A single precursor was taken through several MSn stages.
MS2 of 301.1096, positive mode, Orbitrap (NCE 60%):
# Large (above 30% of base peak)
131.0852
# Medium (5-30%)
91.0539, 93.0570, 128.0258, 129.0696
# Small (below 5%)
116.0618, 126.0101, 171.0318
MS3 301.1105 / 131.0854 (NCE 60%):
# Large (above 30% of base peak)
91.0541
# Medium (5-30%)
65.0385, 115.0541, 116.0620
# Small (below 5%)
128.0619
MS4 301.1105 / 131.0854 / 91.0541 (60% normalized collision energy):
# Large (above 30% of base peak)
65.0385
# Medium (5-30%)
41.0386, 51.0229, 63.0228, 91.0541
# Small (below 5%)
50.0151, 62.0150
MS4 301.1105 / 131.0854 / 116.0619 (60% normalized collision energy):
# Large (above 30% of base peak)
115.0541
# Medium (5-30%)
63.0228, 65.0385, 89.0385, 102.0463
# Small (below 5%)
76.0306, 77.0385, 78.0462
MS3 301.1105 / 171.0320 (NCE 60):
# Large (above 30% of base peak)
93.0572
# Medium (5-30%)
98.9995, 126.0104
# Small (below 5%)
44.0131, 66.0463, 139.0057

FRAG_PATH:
C17H18ClN2O+, minus C7H7ClN2O gives C10H11+, minus C3H4 gives C7H7+
C17H18ClN2O+, minus C7H7ClN2O gives C10H11+, minus CH3 gives C9H8+
C17H18ClN2O+, minus C10H10 gives C7H8ClN2O+
1. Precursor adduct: [M+H]+
2. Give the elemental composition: C17H17ClN2O
3. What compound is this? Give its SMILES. O=C(Nc1ccc(Cl)cc1)NC1CCCc2ccccc21
